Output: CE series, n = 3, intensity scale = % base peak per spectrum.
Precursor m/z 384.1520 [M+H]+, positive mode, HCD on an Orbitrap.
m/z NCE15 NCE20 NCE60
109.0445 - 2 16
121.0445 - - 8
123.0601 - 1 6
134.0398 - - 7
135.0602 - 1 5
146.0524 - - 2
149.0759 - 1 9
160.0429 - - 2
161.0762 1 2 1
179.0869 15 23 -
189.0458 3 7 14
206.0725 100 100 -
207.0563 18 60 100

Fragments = 206.0725 C10H9FN3O+; 189.0458 C10H6FN2O+; 179.0869 C11H12FO+; 109.0445 C7H6F+
Formula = C21H19F2N3O2
Smiles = O=C(NC1(c2ccc(F)cc2)CCOCC1)c1ccn(-c2ccccc2F)n1
